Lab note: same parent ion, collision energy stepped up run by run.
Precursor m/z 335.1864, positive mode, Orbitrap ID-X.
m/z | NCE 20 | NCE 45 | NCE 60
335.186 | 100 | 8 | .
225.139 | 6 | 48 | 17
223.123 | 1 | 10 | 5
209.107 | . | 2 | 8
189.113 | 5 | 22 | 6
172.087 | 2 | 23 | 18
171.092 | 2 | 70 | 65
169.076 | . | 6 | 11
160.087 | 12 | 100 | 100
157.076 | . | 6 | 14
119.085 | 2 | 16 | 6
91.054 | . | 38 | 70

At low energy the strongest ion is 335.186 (C20H23N4O+), but at high energy 160.087 (C9H10N3+) outgrows it.
- Which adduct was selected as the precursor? [M+H]+
- What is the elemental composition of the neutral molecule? C20H22N4O
- Any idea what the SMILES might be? CCC(C(=O)N1CCc2c(cnc3cc(C)nn23)C1)c1ccccc1
